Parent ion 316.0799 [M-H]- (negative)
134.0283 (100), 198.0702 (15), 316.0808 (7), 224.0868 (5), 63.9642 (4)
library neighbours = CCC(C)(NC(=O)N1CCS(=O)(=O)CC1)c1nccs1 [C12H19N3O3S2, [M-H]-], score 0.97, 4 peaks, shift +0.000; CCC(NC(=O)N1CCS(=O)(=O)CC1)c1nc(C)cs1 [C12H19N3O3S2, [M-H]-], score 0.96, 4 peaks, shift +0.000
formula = C12H19N3O3S2
rdbe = 5
smiles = Cc1csc(C(C)(C)NC(=O)N2CCS(=O)(=O)CC2)n1
instrument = Bruker timsTOF Pro 2
collision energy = 20 eV
ccs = 171.8
